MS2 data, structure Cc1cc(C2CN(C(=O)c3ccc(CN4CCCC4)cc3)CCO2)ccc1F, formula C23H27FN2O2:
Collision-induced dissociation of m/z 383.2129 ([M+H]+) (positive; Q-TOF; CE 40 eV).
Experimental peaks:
m/z | rel. int. | assignment
---: | ---: | ---:
119.049 | 100.0 | C8H7O+
91.054 | 24.0 | C7H7+
146.097 | 12.2 | 
194.098 | 7.9 | C11H13FNO+
105.070 | 6.3 | C8H9+
174.092 | 5.1 | C11H12NO+
192.083 | 4.7 | C11H11FNO+
160.076 | 4.6 | 
70.065 | 4.2 | C4H8N+
123.061 | 3.8 | C8H8F+
269.098 | 3.3 | C17H14FO2+
312.140 | 3.3 | C19H19FNO2+
118.042 | 3.0 | C8H6O+
146.060 | 3.0 | C9H8NO+
173.084 | 2.9 | C11H11NO+
284.144 | 2.7 | 
CCS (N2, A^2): 209.2
